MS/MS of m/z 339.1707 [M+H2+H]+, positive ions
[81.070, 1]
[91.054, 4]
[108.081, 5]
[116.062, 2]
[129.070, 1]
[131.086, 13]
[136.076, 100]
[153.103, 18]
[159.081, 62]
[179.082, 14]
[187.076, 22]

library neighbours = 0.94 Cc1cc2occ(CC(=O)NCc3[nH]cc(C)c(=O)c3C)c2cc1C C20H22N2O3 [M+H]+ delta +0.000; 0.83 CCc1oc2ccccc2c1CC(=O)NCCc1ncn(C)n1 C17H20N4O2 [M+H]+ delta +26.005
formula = C20H20N2O3
precursor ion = C20H23N2O3+
smiles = CCC(NC(=O)c1c[nH]c(=O)c2ccccc12)c1ccc(OC)cc1
instrument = Bruker timsTOF Pro 2
collision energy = 40 eV
ccs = 183.5
